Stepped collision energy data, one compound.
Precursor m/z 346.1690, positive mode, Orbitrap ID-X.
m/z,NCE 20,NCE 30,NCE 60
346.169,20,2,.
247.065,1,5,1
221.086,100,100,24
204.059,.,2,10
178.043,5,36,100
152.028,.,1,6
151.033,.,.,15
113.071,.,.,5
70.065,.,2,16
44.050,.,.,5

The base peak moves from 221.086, C10H13N4S+, at the lowest energy to 178.043, C8H8N3S+, at the highest.
{"adduct": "[M+H]+", "fragments": "221.086 C10H13N4S+; 204.059 C10H10N3S+; 178.043 C8H8N3S+; 70.065 C4H8N+", "formula": "C17H23N5OS", "smiles": "O=C(NC1CCCCC1)N1CCN(c2ncnc3sccc23)CC1"}
